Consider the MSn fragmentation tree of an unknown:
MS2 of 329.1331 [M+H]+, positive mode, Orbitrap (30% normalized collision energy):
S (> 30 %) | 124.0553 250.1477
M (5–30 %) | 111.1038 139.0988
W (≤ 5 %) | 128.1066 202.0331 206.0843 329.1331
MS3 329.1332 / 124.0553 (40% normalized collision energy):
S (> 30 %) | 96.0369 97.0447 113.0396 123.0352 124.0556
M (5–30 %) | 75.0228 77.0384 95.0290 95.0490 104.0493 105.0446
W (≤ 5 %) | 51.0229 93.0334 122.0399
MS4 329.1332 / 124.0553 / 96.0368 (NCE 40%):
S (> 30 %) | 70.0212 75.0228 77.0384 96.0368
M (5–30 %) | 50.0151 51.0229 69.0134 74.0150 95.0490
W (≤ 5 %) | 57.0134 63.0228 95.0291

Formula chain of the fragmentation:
C15H22FN2O3S+, minus C8H15NO3S gives C7H7FN+, minus CH2N gives C6H5F+
formula: C15H21FN2O3S
smiles: CC1CCN(C(=O)CN(c2cccc(F)c2)S(C)(=O)=O)CC1
